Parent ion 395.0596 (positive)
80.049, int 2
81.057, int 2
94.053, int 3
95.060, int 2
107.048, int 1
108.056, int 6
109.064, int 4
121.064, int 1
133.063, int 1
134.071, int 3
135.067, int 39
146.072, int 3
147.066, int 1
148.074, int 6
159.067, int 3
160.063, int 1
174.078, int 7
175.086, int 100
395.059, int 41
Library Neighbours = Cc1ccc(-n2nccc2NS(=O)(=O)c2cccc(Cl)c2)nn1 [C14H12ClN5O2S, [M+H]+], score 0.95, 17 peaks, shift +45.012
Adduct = [M+H]+
Neutral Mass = 394.0518
Candidate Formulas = C14H14N6O4S2 (+1.3 ppm), C9H21Cl2N6O3PS (+3.2 ppm), C24H8F2N2O2 (-7.8 ppm); 230 CHNOPSFCl formulas within 10 ppm
Formula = C14H14N6O4S2
Fragments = 174.078 C8H8N5+; 159.067 C8H7N4+
Smiles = Cc1ccc(-n2nccc2NS(=O)(=O)c2cccc(S(N)(=O)=O)c2)nn1
Name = N1-[1-(6-methylpyridazin-3-yl)-1H-pyrazol-5-yl]benzene-1,3-disulfonamide
Instrument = Bruker timsTOF Pro 2
Collision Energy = 20/40/60 eV combined
Ccs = 177.4
